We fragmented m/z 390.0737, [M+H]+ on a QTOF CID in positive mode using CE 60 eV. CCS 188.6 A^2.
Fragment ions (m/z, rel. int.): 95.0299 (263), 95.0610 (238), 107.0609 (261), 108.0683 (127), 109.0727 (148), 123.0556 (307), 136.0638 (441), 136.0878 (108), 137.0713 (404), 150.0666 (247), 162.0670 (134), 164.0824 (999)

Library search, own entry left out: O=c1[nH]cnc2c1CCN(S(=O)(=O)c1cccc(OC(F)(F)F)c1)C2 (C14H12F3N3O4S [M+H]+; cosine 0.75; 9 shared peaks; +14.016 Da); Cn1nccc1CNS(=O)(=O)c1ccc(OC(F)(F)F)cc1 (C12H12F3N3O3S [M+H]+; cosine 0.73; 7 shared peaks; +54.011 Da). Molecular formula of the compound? C15H14F3N3O4S. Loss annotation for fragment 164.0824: C7H5F3O3S. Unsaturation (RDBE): 9. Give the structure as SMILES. FC(F)(F)Oc1ccc(S(=O)(=O)N2CCc3c(ncn(C)c3=O)C2)cc1. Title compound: 3-methyl-7-[4-(trifluoromethoxy)benzenesulfonyl]-3H,4H,5H,6H,7H,8H-pyrido[3,4-d]pyrimidin-4-one.
